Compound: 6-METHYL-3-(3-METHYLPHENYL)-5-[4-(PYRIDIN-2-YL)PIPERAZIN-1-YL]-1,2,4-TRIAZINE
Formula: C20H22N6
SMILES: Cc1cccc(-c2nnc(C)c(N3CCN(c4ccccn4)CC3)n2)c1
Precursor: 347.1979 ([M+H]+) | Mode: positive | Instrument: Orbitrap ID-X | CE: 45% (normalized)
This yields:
121.076 ... 5 C7H9N2+
136.050 ... 3
146.071 ... 6 C8H8N3+
147.091 ... 100 C9H11N2+
148.087 ... 8 C8H10N3+
173.082 ... 18
200.118 ... 6
227.129 ... 35 C13H15N4+
347.198 ... 3 C20H23N6+
